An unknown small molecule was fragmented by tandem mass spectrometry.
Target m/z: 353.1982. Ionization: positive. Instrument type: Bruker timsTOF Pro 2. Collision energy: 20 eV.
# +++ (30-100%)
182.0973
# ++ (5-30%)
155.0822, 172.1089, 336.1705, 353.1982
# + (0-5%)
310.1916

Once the [M+H]+ adduct is accounted for, M = 353.1982 - 1.0073 = 352.1909 Da.
Taking C20H24N4O2 from the 39 candidates at 10 ppm (+2.8 ppm error, RDBE 11).
Top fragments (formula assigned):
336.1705 C20H22N3O2+, loss of ammonia (H3N)
310.1916 C19H24N3O+, loss of isocyanic acid (CHNO)
182.0973 C13H12N+, loss of C7H13N3O2
172.1089 C7H14N3O2+, loss of C13H11N
155.0822 C7H11N2O2+, loss of C13H14N2
Formula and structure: C20H24N4O2; CC(NC(=O)C1CCCN(C(N)=O)C1)c1ccc(-c2cccnc2)cc1
